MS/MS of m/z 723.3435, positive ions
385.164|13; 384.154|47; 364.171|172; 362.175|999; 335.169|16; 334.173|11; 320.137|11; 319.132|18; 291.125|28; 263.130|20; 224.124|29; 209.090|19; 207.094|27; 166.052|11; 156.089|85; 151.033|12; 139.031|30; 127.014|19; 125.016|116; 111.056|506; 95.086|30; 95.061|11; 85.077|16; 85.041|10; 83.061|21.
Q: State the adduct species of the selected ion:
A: [2M+H]+
Q: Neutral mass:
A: 361.1669
Q: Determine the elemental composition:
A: C18H24ClN5O
Q: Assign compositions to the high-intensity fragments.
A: 362.175 C18H25ClN5O+, 156.089 C5H10N5O+, 125.016 C7H6Cl+
Q: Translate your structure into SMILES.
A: NCCn1cc(C(=O)NCC2(c3ccc(Cl)cc3)CCCCC2)nn1
Q: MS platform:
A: Bruker timsTOF Pro 2
Q: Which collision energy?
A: stepped 20/40/60 eV
Q: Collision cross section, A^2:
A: 259.8
